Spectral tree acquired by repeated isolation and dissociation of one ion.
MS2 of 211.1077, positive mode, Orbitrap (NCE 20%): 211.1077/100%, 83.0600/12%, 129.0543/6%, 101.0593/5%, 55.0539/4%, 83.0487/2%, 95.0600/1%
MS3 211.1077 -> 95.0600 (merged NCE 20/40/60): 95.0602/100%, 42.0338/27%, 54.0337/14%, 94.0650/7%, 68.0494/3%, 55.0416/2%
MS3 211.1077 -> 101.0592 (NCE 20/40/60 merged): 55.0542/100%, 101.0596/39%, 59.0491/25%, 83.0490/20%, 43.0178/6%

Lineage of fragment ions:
C10H15N2O3+ -(C5H8O3)-> C5H7N2+
C10H15N2O3+ -(C5H6N2O)-> C5H9O2+
1. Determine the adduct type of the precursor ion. [M+H]+
2. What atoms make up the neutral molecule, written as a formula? C10H14N2O3
3. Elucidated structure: Cn1cc(C2OCCCC2C(=O)O)cn1
